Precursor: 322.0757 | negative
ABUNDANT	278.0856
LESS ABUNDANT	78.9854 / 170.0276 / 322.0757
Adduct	[M-H]-
Formula	C15H17NO5S
Smiles	CS(=O)(=O)c1cc(NC(=O)CC2C=CCC2)cc(C(=O)O)c1
Instrument	Orbitrap ID-X
Collision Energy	NCE 20
